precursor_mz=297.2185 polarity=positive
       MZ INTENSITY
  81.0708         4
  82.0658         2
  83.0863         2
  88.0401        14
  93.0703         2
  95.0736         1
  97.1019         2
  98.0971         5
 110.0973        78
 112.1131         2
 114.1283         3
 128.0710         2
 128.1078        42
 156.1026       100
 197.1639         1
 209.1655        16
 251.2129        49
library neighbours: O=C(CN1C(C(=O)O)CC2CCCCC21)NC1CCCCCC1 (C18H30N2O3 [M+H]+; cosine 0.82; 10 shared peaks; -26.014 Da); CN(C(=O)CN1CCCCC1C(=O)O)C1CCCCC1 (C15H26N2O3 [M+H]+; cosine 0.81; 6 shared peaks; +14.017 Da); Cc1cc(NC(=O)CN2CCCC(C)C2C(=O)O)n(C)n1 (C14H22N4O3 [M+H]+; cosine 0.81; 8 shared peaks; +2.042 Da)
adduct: [M+H]+
candidate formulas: C13H29FN2O4 (+0.3 ppm), C16H28N2O3 (+4.2 ppm), C14H25FN6 (-4.2 ppm), C11H26F2N6O (-8.1 ppm); 11 CHNOPSFCl formulas within 10 ppm
formula: C16H28N2O3
fragments: 251.2129 C15H27N2O+; 156.1026 C8H14NO2+; 110.0973 C7H12N+
rdbe: 4
smiles: CC1CCCC(C(=O)O)N1CC(=O)NCC1CCCCC1
instrument: Bruker timsTOF Pro 2
collision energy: 40 eV
